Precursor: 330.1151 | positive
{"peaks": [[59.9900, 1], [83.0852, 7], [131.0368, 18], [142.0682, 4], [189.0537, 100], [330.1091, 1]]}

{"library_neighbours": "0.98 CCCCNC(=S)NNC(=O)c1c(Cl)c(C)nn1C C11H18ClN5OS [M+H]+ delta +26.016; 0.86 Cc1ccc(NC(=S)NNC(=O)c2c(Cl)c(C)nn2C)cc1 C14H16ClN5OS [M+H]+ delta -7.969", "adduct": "[M+H]+", "neutral_mass": "329.1077", "formula": "C13H20ClN5OS", "fragments": "189.0537 C6H10ClN4O+; 142.0682 C7H12NS+; 131.0368 C5H8ClN2+; 83.0852 C6H11+", "rdbe": "6", "smiles": "Cc1nn(C)c(C(=O)NNC(=S)NC2CCCCC2)c1Cl", "instrument": "Orbitrap ID-X", "collision_energy": "20% (normalized)"}
